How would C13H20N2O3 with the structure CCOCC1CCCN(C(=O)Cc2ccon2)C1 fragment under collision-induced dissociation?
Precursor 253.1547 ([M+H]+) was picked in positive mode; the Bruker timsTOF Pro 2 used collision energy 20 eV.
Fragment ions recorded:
"81.0706","0.14" <C6H9+>;
"98.0970","0.57" <C6H12N+>;
"110.0243","0.08" <C5H4NO2+>;
"127.0508","0.07" <C5H7N2O2+>;
"139.0508","0.09" <C6H7N2O2+>;
"144.1387","0.19" <C8H18NO+>;
"153.0663","0.10" <C7H9N2O2+>;
"178.0864","0.03" <C10H12NO2+>;
"207.1133","1.00" <C11H15N2O2+>;
"253.1552","0.81" <C13H21N2O3+>
